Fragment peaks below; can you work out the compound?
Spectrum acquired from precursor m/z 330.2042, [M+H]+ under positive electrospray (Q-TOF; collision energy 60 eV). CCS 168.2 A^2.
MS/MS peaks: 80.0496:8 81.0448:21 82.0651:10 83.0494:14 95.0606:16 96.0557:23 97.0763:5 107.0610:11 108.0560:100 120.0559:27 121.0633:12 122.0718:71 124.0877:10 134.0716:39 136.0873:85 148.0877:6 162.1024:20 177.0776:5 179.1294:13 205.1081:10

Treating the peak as [M+H]+ leaves a neutral of 330.2042 - 1.0073 = 329.1969 Da.
Against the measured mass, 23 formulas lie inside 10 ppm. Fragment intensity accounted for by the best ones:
C16H23N7O +1.6 ppm, 100%
C13H24FN7O2 -1.9 ppm, 97%
C16H28FN3OS +9.8 ppm, 99%
Discriminating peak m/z 177.0776: C16H23N7O explains as C8H9N4O+; C16H28FN3OS has no candidate.
With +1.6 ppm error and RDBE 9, C16H23N7O fits the fragments better than the alternatives.
Explained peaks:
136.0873 C7H10N3+, loss of C9H14N4O
134.0716 C7H8N3+, loss of C9H16N4O
122.0718 C6H8N3+, loss of C10H16N4O
120.0559 C6H6N3+, loss of C10H18N4O
108.0560 C5H6N3+, loss of C11H18N4O
96.0557 C4H6N3+, loss of C12H18N4O
81.0448 C4H5N2+, loss of C12H19N5O
Bond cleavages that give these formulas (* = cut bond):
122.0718 *C(C(C)C)n1cncn1
96.0557 *N(*)c1cccnn1
81.0448 *c1cccnn1
Spectrum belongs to 3-methyl-1-[4-(pyridazin-3-yl)-1,4-diazepan-1-yl]-2-(1H-1,2,4-triazol-1-yl)butan-1-one (C16H23N7O); structure given as CC(C)C(C(=O)N1CCCN(c2cccnn2)CC1)n1cncn1.
Stereochemistry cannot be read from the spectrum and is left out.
